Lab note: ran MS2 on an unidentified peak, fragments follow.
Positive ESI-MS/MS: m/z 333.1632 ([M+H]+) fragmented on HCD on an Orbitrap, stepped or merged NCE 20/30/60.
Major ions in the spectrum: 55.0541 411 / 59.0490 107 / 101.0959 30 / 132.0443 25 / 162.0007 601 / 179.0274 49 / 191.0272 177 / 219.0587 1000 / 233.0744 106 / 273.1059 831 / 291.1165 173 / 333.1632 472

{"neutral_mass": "332.1558", "precursor_ion": "C18H25N2O2S+", "fragments": "273.1059 C15H17N2OS+, 219.0587 C11H11N2OS+, 162.0007 C8H4NOS+", "formula": "C18H24N2O2S", "rdbe": "8", "groups": "thioether, benzene ring, pyrimidine", "smiles": "CC(C)OCCCn1c(SCC2CC2)nc2ccccc2c1=O"}
